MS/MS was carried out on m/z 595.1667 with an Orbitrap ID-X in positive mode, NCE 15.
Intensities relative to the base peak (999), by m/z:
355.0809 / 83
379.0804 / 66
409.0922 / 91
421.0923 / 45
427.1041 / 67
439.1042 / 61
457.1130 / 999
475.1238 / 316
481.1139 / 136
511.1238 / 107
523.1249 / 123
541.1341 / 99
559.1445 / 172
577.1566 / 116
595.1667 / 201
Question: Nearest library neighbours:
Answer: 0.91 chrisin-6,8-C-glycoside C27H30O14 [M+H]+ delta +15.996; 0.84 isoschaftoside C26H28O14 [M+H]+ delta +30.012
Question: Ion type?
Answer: [M+H]+
Question: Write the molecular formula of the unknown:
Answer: C27H30O15
Question: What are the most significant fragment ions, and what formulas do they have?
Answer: 559.1445 C27H27O13+; 523.1249 C27H23O11+; 481.1139 C25H21O10+; 475.1238 C23H23O11+; 457.1130 C23H21O10+
Question: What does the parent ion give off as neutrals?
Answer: H4O2 (two waters) to 559.1445
Question: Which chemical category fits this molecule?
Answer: Isoflavonoid C-glycosides
Question: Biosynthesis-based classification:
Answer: Shikimates and Phenylpropanoids; Isoflavonoids
Question: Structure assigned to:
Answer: Paniculatin
Question: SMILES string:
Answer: O=c1c(-c2ccc(O)cc2)coc2c(C3OC(CO)C(O)C(O)C3O)c(O)c(C3OC(CO)C(O)C(O)C3O)c(O)c12
Question: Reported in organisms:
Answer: Murraya paniculata, Dalbergia nitidula, among others
